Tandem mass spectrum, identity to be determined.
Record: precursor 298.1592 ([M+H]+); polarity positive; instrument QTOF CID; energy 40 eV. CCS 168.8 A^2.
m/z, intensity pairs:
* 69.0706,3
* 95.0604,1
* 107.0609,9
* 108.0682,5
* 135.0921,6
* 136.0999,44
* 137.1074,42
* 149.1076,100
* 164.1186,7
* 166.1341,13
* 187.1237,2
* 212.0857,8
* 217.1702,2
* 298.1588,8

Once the [M+H]+ adduct is accounted for, M = 298.1592 - 1.0073 = 297.1519 Da.
Only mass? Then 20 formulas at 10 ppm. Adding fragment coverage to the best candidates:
C12H17F2N7 +1.9 ppm, 91%
C14H23N3O2S +2.8 ppm, 95%
C9H21F2N7S -9.4 ppm, 45%
Consensus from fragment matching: C14H23N3O2S (+2.8 ppm error, RDBE 5).
Major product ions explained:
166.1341 C9H16N3+, loss of C5H8O2S
149.1076 C9H13N2+, loss of C5H11NO2S
137.1074 C8H13N2+, loss of C6H11NO2S
136.0999 C8H12N2+, loss of C6H12NO2S
107.0609 C6H7N2+, loss of C8H17NO2S
The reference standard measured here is rac-(1R,2R)-N-(2-{5H,6H,7H,8H-imidazo[1,2-a]pyridin-2-yl}ethyl)-1,2-dimethylcyclopropane-1-sulfonamide, C14H23N3O2S, c1c(CCNS(=O)(=O)C2(C)CC2C)nc2n1CCCC2.
